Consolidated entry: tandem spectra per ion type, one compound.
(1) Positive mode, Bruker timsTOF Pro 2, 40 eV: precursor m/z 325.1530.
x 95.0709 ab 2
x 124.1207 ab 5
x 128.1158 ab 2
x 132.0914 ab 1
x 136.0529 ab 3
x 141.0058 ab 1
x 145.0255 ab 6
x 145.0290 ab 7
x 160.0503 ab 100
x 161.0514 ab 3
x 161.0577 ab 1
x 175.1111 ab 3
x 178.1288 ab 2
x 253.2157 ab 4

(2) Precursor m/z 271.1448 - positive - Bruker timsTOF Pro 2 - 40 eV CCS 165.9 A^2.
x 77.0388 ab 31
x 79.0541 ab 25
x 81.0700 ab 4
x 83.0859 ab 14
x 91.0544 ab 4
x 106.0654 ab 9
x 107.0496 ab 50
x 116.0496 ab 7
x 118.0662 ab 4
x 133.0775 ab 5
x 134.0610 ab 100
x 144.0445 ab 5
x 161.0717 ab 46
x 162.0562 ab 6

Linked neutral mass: 302.1638 from 325.1530 as [M+Na]+; 302.1637 from 271.1448 as [M+H-CH3OH]+
Formula: C17H22N2O3
Fragments: from the [M+Na]+ precursor, 160.0503 C8H9NaO2+; 145.0255 C7H6NaO2+; 136.0529 C8H8O2+
Smiles: COc1cc(C)ccc1OCc1noc(C2CCCCC2)n1
